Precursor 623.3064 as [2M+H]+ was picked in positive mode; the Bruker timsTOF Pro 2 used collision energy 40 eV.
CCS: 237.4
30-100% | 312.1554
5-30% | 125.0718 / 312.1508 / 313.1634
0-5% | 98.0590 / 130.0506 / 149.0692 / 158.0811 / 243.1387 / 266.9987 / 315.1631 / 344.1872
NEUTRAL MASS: 311.1481
FORMULA: C14H21N3O5
FRAGMENTS: 312.1554 C14H22N3O5+; 130.0506 C5H8NO3+; 125.0718 C6H9N2O+
SMILES: C(C(=O)O)C1COCCN1C(=O)COc1c(C)nn(C)c1C
